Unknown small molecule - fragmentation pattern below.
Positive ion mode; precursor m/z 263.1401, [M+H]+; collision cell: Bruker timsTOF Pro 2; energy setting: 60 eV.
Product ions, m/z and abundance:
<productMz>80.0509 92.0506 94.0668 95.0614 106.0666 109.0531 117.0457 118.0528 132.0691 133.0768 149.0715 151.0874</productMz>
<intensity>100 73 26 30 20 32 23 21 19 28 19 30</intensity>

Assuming [M+H]+, what neutral mass results? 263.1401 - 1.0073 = 262.1328 Da.
Candidate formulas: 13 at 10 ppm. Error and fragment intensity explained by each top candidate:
C14H18N2O3 +4.1 ppm, 100%
C12H15FN6 -5.3 ppm, 93%
C8H19N6O2P +8.1 ppm, 83%
C9H16F2N6O -9.7 ppm, 83%
With C14H18N2O3, the peak at m/z 109.0531 becomes C6H7NO+; with C12H15FN6 it stays unassigned.
Fragment-based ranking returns C14H18N2O3; error = +4.1 ppm, RDBE = 7.
Candidate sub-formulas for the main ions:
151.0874 C8H11N2O+, loss of C6H8O2
133.0768 C8H9N2+, loss of C6H10O3
118.0528 C7H6N2+, loss of C7H13O3
117.0457 C7H5N2+, loss of C7H14O3
109.0531 C6H7NO+, loss of C8H12NO2
95.0614 C5H7N2+, loss of C9H12O3
94.0668 C6H8N+, loss of C8H11NO3
92.0506 C6H6N+, loss of C8H13NO3
80.0509 C5H6N+, loss of C9H13NO3
Match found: C14H18N2O3 / Cc1ccc2c(n1)OCCN2C(=O)C1CCOCC1
